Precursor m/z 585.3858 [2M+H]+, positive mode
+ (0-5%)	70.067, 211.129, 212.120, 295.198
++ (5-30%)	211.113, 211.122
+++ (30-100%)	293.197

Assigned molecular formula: C15H24N4O2. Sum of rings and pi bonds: 6. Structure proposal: O=C(COC1CCCCC1)Nc1ccn(C2CCNC2)n1. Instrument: Bruker timsTOF Pro 2. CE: 40 eV. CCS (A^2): 265.8.
